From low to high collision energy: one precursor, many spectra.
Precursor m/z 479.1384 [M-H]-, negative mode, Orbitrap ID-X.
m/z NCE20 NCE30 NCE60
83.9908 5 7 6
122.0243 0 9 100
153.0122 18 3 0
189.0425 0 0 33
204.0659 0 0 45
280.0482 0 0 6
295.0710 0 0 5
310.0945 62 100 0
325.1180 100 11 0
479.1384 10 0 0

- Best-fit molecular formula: C24H24N4O5S
- Proposed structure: COc1cc(Oc2ccnc3cc(OC)c(OC)cc23)ccc1NC(=O)NC(C)c1nccs1
